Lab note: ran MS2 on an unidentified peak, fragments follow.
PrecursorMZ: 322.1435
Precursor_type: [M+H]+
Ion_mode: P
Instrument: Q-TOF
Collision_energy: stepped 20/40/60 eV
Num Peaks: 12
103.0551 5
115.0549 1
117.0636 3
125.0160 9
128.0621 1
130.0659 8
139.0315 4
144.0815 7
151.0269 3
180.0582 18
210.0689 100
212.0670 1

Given [M+H]+, one obtains M = 322.1435 - 1.0073 = 321.1362 Da.
Taking C15H20ClN5O from the 39 candidates at 10 ppm (+1.8 ppm error, RDBE 8).
Peak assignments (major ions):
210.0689 C11H13ClNO+, loss of C4H8N4
180.0582 C10H11ClN+, loss of C5H10N4O
144.0815 C10H10N+, loss of C5H11ClN4O
139.0315 C8H8Cl+, loss of C7H13N5O
130.0659 C9H8N+, loss of C6H13ClN4O
125.0160 C7H6Cl+, loss of C8H15N5O; chlorobenzyl
103.0551 C8H7+, loss of C7H14ClN5O
Product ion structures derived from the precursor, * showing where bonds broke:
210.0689 *CN1CCOC(c2ccccc2Cl)C1
139.0315 *CC(*)c1ccccc1Cl
125.0160 *C(*)c1ccccc1Cl
Identified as 2-(2-chlorophenyl)-4-[(1-propyl-1H-1,2,3,4-tetrazol-5-yl)methyl]morpholine (C15H20ClN5O); SMILES: CCCn1nnnc1CN1CCOC(c2ccccc2Cl)C1
